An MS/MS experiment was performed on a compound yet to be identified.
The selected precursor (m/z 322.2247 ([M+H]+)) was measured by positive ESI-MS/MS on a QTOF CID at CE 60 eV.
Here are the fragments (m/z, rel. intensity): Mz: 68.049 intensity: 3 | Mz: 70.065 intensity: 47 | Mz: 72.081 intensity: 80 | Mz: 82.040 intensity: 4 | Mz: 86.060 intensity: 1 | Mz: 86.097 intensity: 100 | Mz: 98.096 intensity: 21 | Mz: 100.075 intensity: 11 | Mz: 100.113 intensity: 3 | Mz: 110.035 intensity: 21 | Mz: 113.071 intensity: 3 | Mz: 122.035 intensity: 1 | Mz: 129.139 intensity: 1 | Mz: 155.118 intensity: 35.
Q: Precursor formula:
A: C16H28N5O2+
Q: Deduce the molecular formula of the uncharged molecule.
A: C16H27N5O2
Q: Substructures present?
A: lactam, urea, pyrazole
Q: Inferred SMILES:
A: CCCN1CCCN(C(=O)Nc2cnn(C(C)(C)C)c2)CC1=O
